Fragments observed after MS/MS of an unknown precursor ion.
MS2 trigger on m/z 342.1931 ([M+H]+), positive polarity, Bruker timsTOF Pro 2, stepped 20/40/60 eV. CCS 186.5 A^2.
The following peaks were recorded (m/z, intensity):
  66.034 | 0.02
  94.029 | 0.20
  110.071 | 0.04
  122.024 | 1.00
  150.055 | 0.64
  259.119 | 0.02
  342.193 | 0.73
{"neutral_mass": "341.1852", "formula": "C18H23N5O2", "rdbe": "10", "smiles": "CCOc1ccc(C(=O)N2CCC(Nc3ccc(C)nn3)CC2)cn1"}
